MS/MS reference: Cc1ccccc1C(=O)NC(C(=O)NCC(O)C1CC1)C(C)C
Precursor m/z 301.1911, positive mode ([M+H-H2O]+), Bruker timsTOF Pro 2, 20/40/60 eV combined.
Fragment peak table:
- +++ (30-100%): 91.055 [C7H7+] 119.050 [C8H7O+]
- ++ (5-30%): 190.123 [C12H16NO+] 218.118 [C13H16NO2+] 301.192 [C18H25N2O2+]
- + (0-5%): 65.039 [C5H5+] 84.081 [C5H10N+]
CCS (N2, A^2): 175.9
